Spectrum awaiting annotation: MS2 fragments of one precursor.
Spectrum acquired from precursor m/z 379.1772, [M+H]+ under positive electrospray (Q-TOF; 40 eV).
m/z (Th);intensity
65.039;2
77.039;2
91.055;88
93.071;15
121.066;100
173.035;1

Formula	C21H22N4O3
Groups	amide, methoxy, tertiary amine, benzene ring, piperazine
Smiles	COc1ccccc1CN1CCN(C(=O)c2cccc(-c3nnco3)c2)CC1
Name	1-[(2-methoxyphenyl)methyl]-4-[3-(1,3,4-oxadiazol-2-yl)benzoyl]piperazine
